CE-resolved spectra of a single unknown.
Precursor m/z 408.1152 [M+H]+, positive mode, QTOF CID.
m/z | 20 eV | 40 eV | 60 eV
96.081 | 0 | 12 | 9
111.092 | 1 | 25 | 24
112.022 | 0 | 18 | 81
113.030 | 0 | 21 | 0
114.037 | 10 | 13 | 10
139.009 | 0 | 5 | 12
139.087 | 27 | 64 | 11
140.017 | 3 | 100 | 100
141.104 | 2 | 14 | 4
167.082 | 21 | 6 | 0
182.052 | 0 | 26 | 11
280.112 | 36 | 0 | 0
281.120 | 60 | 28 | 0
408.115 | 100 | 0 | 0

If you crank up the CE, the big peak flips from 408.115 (C19H23ClN3O3S+) to 140.017 (C6H6NOS+).
Top-ranked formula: C19H22ClN3O3S. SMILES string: Cc1nc(COc2ccc(Cl)cc2)sc1C(=O)N1CCNC(=O)C1C(C)C.
